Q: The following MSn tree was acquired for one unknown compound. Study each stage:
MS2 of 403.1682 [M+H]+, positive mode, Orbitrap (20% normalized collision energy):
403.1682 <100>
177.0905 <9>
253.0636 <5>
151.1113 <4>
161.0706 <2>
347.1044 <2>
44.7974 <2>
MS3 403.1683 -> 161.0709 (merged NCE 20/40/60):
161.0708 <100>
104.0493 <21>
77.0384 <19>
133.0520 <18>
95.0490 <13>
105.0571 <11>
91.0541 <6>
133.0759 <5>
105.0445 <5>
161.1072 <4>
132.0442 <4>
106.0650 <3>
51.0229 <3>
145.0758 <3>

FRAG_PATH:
C21H27N2O4S+ -(C12H18O3S)-> C9H9N2O+
Determine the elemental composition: C21H26N2O4S
Resolved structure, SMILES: CCCCOc1ccc(C(=O)Nc2cc(N3CCCS3(=O)=O)ccc2C)cc1
